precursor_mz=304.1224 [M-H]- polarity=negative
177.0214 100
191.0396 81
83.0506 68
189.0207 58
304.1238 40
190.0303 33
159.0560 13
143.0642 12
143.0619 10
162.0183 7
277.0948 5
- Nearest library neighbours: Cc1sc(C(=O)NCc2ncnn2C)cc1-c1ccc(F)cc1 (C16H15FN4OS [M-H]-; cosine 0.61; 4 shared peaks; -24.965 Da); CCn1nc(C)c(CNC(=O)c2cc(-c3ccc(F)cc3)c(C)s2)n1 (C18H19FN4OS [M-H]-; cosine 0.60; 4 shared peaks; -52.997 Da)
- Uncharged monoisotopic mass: 305.1295
- Candidate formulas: C13H23NO5S (-0.1 ppm), C16H20ClN3O (+0.6 ppm), C15H20N3O2P (+1.2 ppm), C10H21F2NO7 (+3.5 ppm), C11H22F3NO3S (+8.0 ppm); 30 CHNOPSFCl formulas within 10 ppm
- Best-fit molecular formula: C16H20ClN3O
- Key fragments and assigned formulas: 191.0396 C10H8ClN2-; 189.0207 C10H6ClN2-; 177.0214 C9H6ClN2-; 143.0619 C9H7N2-; 83.0506 C5H7O-
- What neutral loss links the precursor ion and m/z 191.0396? C6H11NO
- What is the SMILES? OCC1(CNCc2c[nH]nc2-c2ccc(Cl)cc2)CCC1
- Instrument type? Bruker timsTOF Pro 2
- Which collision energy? 40 eV
- CCS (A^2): 176.5
